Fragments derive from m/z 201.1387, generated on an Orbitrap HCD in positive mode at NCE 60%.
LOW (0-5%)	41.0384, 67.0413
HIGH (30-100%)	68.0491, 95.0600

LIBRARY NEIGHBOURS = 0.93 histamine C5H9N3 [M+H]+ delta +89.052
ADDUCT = [M+H]+
CANDIDATE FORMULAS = C13H16N2 (+0.4 ppm)
FORMULA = C13H16N2
CLASS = Benzenoids > Benzene and substituted derivatives > Xylenes
GROUPS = benzene ring; imidazole
SMILES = Cc1cccc(C(C)c2cnc[nH]2)c1C
